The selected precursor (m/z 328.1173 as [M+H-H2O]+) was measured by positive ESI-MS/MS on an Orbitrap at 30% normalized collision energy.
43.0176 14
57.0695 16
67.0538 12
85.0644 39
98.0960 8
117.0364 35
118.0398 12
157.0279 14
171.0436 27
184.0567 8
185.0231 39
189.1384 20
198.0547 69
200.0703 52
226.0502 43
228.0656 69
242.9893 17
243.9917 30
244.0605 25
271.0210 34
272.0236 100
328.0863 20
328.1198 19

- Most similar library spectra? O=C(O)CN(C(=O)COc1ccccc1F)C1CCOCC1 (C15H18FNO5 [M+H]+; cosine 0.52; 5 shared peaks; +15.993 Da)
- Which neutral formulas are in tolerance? C10H23N3O8S (0.0 ppm), C13H20ClN5O4 (+0.6 ppm), C18H19NO6 (-1.9 ppm), C14H16ClN9 (-3.3 ppm); 33 CHNOPSFCl formulas within 5 ppm
- Molecular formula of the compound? C18H19NO6
- Which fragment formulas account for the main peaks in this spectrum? 228.0656 C13H10NO3+; 226.0502 C13H8NO3+; 200.0703 C12H10NO2+; 198.0547 C12H8NO2+; 185.0231 C11H5O3+
- Degrees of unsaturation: 10
- Compound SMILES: CC1=C(C(=O)OCC2CCCO2)C2(O)C(=O)c3ccccc3C2(O)N1
